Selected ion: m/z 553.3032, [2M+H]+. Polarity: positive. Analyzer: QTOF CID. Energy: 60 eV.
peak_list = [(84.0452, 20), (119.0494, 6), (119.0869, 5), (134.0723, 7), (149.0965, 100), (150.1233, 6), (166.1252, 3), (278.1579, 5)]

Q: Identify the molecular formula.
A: C15H20N2O3
Q: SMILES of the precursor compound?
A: COc1cc(CCNC(=O)C2CCC(=O)N2)ccc1C
